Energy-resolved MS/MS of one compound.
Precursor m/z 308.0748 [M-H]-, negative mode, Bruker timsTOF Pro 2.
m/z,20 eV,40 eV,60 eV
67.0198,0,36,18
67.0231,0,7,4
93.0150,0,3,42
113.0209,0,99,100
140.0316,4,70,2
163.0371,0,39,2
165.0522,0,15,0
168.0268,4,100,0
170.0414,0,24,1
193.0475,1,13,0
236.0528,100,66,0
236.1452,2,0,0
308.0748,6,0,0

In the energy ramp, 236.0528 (C12H8F2NO2-) starts as the base peak and 113.0209 (C6H3F2-) ends as it.
1. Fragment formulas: 236.0528 C12H8F2NO2-, 170.0414 C11H5FN-, 168.0268 C8H4F2NO-, 140.0316 C7H4F2N-, 113.0209 C6H3F2-, 93.0150 C6H2F-
2. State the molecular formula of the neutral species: C15H13F2NO4
3. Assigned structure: O=C(O)CCN(Cc1ccc(F)c(F)c1)C(=O)c1ccoc1
